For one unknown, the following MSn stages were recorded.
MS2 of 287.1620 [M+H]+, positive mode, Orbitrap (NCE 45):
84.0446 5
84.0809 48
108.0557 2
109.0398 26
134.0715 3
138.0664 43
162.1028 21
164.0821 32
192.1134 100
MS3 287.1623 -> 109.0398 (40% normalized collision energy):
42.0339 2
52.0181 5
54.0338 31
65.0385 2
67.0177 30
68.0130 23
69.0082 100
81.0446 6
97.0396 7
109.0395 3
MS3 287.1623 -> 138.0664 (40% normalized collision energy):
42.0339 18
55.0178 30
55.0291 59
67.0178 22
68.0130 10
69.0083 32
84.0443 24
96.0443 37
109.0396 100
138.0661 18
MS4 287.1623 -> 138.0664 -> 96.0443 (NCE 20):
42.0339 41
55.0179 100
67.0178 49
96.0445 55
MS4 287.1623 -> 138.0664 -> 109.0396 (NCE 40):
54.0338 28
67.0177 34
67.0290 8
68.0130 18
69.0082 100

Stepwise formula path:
C14H19N6O+ -(C9H14N4)-> C5H5N2O+
C14H19N6O+ -(C8H11N3)-> C6H8N3O+ -(CH2N2)-> C5H6NO+
C14H19N6O+ -(C8H11N3)-> C6H8N3O+ -(CH3N)-> C5H5N2O+
1. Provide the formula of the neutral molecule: C14H18N6O
2. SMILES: Cc1cc(=O)[nH]c(N2CCCC(Nc3cnccn3)C2)n1
